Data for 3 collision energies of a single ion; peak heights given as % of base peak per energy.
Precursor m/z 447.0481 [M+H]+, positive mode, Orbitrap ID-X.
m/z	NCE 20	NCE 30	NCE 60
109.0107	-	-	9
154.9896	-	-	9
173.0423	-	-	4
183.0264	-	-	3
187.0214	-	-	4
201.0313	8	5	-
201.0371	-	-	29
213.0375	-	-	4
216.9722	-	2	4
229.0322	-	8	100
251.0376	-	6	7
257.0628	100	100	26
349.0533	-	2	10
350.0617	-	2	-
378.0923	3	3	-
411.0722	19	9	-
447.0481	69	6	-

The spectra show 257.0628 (C15H13O2S+) as the strongest signal at low energy, with 229.0322 (C13H9O2S+) taking its place at high energy.
Give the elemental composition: C22H19ClO4S2
Which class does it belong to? Benzenoids > Benzene and substituted derivatives > Benzenesulfonyl compounds
Compound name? Benzobicyclon
Structure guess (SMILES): CS(=O)(=O)c1ccc(C(=O)C2=C(Sc3ccccc3)C3CCC(C3)C2=O)c(Cl)c1
